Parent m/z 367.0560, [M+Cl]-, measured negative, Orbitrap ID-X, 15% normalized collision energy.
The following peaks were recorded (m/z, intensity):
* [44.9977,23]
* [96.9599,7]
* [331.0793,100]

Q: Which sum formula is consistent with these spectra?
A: C13H20N2O4S2
Q: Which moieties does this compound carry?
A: amide, sulfonamide, thiophene
Q: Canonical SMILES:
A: Cc1cc(S(N)(=O)=O)sc1C(=O)N(C)CC1CCCOC1
Q: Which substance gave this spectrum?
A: N,3-dimethyl-N-[(oxan-3-yl)methyl]-5-sulfamoylthiophene-2-carboxamide
